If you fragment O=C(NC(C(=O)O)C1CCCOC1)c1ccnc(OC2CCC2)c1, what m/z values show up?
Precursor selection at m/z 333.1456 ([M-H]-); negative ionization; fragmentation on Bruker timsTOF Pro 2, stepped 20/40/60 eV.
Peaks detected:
peaks = [(289.156,999,"C16H21N2O3-"),(148.077,778,"C9H10NO-"),(333.147,578,"C17H21N2O5-"),(93.023,487,"C5H3NO-"),(123.033,34,"C6H5NO2-")]
CCS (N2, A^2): 191.2
